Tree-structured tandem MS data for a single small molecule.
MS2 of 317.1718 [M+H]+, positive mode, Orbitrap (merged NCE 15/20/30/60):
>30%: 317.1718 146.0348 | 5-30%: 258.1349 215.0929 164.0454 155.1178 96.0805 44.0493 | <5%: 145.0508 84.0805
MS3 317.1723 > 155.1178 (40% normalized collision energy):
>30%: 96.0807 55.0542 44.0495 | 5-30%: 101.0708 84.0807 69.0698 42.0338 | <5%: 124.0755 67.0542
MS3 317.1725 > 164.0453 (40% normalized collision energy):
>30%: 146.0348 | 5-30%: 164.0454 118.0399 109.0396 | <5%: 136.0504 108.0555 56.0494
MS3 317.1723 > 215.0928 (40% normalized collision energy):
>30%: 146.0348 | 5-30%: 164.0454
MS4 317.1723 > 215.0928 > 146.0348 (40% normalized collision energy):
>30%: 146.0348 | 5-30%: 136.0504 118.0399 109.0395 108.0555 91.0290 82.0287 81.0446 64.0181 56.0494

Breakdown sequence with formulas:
C15H21N6O2+ -(C7H6N4O)-> C8H15N2O+
C15H21N6O2+ -(C4H10N2O)-> C11H11N4O+ -(C4H7N)-> C7H4N3O+
Q: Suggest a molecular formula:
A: C15H20N6O2
Q: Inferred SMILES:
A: C(=O)(NC1CCN(CC(=O)NC)CC1)c1cnn2cccnc12
